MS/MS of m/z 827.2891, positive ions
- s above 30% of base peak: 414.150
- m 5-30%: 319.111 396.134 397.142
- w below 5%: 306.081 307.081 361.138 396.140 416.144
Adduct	[2M+H]+
Formula	C21H23N3O4S
Fragments	319.111 C16H19N2O3S+
Smiles	CN(C(=O)c1cccc(S(=O)(=O)N2CC3CC4CC3C2C4O)c1)c1ccccn1
Instrument	Bruker timsTOF Pro 2
Collision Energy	20/40/60 eV combined
Ccs	256.5
